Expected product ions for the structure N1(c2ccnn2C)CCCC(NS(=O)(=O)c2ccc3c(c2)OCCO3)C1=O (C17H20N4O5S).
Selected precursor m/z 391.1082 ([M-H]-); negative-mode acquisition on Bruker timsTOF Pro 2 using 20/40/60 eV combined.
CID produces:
MZ 96.0566 INT 4.9 C4H6N3-
MZ 107.0135 INT 2.1 C6H3O2-
MZ 122.0253 INT 11.2
MZ 135.0451 INT 24.0 C8H7O2-
MZ 199.0071 INT 55.5 C8H7O4S-
MZ 214.0180 INT 31.7 C8H8NO4S-
MZ 363.1140 INT 15.5 C16H19N4O4S-
MZ 391.1088 INT 100.0 C17H19N4O5S-
Ion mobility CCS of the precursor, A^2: 191.2
